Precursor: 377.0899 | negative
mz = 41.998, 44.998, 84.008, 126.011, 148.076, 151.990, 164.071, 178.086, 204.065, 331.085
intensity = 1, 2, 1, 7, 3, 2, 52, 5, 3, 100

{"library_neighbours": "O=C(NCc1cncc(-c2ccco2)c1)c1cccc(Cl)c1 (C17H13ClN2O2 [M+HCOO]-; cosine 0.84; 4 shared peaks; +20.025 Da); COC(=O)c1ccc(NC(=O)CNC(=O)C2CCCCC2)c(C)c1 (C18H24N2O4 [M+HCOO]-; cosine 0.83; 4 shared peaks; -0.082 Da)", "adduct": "[M+HCOO]-", "neutral_mass": "332.0928", "candidate_formulas": "C17H17ClN2O3 (-3.2 ppm), C8H19ClFN6O3P (-3.6 ppm), C9H19Cl2FN6O2 (-4.1 ppm), C10H16N6O5S (+4.2 ppm); 41 CHNOPSFCl formulas within 5 ppm", "formula": "C17H17ClN2O3", "fragments": "178.086 C10H12NO2-, 164.071 C9H10NO2-, 126.011 C6H5ClN-", "smiles": "O=C(CN1C(=O)C2C3CCC(C3)C2C1=O)Nc1cccc(Cl)c1", "instrument": "Orbitrap ID-X", "collision_energy": "NCE 15/20/60 merged"}
